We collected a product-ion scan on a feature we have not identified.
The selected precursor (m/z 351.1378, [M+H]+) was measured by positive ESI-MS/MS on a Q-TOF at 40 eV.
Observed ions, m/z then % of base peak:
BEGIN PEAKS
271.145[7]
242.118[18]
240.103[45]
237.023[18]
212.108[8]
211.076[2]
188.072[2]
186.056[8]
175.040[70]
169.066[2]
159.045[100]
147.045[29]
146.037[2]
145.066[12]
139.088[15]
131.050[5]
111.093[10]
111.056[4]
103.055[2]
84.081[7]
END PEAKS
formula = C17H22N2O4S
smiles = c12ccccc1c(CS(C)(=O)=O)c(C(=O)N1CCCC(NC)C1)o2
